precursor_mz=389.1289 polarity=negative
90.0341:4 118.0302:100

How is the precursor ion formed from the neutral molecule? [M+HCOO]-
Monoisotopic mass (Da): 344.1307
Which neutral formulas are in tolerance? C17H20N4O2S (0.0 ppm), C12H15F3N8O (-4.1 ppm), C22H17FN2O (-5.2 ppm), C9H16F4N8O2 (-7.4 ppm), C14H24N4O2S2 (-9.8 ppm); 68 CHNOPSFCl formulas within 10 ppm
What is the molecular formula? C17H20N4O2S
Main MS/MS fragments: 118.0302 C7H4NO-; 90.0341 C6H4N-
Resolved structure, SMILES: Cc1cnc(C(C)(C)NC(=O)NCCOc2ccc(C#N)cc2)s1
Instrument: Bruker timsTOF Pro 2
Energy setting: 60 eV
Collision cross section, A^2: 196.8
